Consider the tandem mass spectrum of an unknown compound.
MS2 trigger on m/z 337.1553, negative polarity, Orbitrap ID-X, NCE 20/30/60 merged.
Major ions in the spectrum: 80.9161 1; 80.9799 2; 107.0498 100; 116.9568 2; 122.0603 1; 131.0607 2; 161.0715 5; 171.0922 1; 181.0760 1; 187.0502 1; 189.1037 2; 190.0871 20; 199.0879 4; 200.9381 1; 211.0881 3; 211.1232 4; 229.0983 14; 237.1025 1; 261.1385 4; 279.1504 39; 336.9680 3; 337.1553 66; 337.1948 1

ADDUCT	[M-H]-
FORMULA	C20H22N2O3
SMILES	N(C(=O)C1CC1)c1cccc(NC(=O)COc2cccc(C)c2)c1C
NAME	N-(2-methyl-3-{[(3-methylphenoxy)acetyl]amino}phenyl)cyclopropanecarboxamide
